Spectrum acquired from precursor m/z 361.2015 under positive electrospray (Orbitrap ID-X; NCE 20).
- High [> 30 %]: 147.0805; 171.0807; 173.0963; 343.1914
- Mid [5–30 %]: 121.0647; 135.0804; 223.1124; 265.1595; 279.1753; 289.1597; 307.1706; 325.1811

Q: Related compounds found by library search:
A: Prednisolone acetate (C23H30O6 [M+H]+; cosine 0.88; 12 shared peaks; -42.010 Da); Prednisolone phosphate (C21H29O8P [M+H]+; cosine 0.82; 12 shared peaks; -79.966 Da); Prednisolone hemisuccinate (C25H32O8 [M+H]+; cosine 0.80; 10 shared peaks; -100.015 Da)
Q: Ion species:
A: [M+H]+
Q: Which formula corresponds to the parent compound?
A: C21H28O5
Q: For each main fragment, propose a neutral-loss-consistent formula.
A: 343.1914 C21H27O4+, 307.1706 C21H23O2+, 289.1597 C21H21O+, 265.1595 C19H21O+, 223.1124 C16H15O+, 173.0963 C12H13O+, 171.0807 C12H11O+, 147.0805 C10H11O+
Q: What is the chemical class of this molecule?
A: Steroids and steroid derivatives / Hydroxysteroids
Q: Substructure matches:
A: ketone, alcohol, steroid-type tetracycle
Q: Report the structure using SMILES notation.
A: CC12C=CC(=O)C=C1CCC1C2C(O)CC2(C)C1CCC2(O)C(=O)CO
Q: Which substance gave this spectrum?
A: prednisolone
